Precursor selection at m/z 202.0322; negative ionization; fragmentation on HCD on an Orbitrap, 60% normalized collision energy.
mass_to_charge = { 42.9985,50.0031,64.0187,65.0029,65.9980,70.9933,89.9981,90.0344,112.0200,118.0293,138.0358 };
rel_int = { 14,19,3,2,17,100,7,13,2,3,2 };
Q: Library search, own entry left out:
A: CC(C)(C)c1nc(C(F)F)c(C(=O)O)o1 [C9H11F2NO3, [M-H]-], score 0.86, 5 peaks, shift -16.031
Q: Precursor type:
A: [M-H]-
Q: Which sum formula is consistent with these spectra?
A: C8H7F2NO3
Q: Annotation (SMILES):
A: O=C(O)c1oc(C2CC2)nc1C(F)F
